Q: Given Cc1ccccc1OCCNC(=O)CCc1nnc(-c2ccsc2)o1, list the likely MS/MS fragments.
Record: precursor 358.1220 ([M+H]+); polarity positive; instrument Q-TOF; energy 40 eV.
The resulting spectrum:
98.0606	44
110.9903	26
136.0222	97
137.0194	26
153.0123	15
165.0131	30
178.0441	19
179.0282	15
206.0390	27
207.0230	100
208.0323	20
250.0646	28
CCS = 185.5
